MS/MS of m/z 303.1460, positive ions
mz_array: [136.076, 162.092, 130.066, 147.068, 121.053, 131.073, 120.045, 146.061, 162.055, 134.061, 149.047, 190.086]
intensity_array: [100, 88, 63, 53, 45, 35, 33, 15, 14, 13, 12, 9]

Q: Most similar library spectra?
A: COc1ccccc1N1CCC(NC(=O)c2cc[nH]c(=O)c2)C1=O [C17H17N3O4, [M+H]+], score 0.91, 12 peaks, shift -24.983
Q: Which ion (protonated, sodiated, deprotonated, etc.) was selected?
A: [M+H]+
Q: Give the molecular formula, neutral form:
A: C15H18N4O3
Q: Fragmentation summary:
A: 162.092 C10H12NO+, 147.068 C7H7N4+, 146.061 C9H8NO+, 136.076 C8H10NO+, 131.073 C9H9N+, 130.066 C9H8N+, 121.053 C5H5N4+, 120.045 C7H6NO+
Q: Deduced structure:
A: COc1ccccc1N1CCC(n2cc(CCO)nn2)C1=O
Q: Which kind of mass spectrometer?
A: Bruker timsTOF Pro 2
Q: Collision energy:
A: 40 eV
Q: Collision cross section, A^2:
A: 173.8
